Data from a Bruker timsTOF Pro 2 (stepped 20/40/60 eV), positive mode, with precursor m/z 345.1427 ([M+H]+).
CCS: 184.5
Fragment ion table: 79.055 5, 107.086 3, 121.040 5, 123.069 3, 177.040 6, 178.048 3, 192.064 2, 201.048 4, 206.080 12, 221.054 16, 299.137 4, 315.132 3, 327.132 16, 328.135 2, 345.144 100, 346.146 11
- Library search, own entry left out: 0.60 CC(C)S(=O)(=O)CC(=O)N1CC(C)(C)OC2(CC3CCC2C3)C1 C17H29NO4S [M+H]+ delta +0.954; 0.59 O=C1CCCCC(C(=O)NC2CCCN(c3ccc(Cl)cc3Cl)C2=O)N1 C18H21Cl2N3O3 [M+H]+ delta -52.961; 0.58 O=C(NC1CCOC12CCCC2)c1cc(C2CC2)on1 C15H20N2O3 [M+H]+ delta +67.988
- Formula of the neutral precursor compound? C16H19F3N2O3
- Substructures: amide; pyridine; trifluoromethyl
- Canonical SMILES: O=C(NC1CCOC12CCCC2)c1ccnc(OCC(F)(F)F)c1
